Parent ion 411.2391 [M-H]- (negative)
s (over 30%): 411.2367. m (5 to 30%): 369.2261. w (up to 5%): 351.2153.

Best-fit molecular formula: C22H36O7
Give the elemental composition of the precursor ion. C22H35O7-
Is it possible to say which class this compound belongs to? Diterpenoids
Annotated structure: CC(=O)OC1C2CCC3C(C)(O)C4CC(O)C(C)(C)C4(O)C(O)CC13CC2(C)O
Compound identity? Grayanotoxin i
Taxa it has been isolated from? Eubotryoides grayana, Rhododendron luteum and 15 more
Instrument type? Orbitrap ID-X
Which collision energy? NCE 20%
